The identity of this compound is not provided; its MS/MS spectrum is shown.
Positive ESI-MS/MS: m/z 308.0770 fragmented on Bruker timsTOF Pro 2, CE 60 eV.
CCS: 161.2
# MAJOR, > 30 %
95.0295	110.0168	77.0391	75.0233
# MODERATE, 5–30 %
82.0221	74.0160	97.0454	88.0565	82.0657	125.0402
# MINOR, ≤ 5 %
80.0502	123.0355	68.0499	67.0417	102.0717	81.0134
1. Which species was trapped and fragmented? [M+H]+
2. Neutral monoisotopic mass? 307.0690
3. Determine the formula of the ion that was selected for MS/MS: C12H16F2NO4S+
4. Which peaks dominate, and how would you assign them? 110.0168 C6H3FO+, 95.0295 C6H4F+, 88.0565 C4H7FN+, 77.0391 C6H5+, 75.0233 C6H3+
5. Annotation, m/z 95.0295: C6H4F+
6. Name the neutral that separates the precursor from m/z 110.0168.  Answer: C6H13FNO3S
7. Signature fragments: 77.0391 = phenyl
8. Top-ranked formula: C12H15F2NO4S
9. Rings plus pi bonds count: 5
10. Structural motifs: alcohol; methoxy; sulfonamide; benzene ring; pyrrolidine; aryl fluoride
11. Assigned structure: C1C(F)CC(CO)N1S(=O)(=O)c1ccc(F)c(OC)c1
